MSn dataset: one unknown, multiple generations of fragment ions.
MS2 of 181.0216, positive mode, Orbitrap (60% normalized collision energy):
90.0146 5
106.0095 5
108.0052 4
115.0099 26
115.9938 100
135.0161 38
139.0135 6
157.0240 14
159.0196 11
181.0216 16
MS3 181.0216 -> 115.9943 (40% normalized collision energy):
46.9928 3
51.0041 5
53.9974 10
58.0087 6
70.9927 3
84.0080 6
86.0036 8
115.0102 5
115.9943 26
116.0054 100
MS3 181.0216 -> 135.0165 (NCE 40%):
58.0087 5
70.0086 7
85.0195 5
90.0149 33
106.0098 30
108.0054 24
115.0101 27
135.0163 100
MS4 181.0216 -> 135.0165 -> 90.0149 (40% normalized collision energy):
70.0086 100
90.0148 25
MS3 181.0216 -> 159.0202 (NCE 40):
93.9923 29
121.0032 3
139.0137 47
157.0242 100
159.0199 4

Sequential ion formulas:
C5H4F3N2O2+ -(CH2O2)-> C4H2F3N2+ -(CFN)-> C3H2F2N+
1. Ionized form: [M+H]+
2. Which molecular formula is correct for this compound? C5H3F3N2O2
3. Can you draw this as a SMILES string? O=C(O)c1nc[nH]c1C(F)(F)F
